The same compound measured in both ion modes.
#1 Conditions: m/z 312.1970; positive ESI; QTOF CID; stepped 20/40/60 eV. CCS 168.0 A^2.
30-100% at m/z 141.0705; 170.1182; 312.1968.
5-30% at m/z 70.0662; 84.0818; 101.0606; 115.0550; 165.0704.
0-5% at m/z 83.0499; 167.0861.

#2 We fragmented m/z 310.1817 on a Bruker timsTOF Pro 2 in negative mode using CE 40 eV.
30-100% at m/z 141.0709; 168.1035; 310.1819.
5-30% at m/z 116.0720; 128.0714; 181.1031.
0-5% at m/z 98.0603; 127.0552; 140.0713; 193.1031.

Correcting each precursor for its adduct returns 311.1897 from 312.1970 as [M+H]+, 311.1890 from 310.1817 as [M-H]-.
- Neutral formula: C20H25NO2
- Fragment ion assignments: from the [M+H]+ precursor, 170.1182 C9H16NO2+; 165.0704 C13H9+; 141.0705 C11H9+; 84.0818 C5H10N+; 70.0662 C4H8N+
- Annotated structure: O=C(O)CCCCN1CCCC1Cc1ccc2ccccc2c1
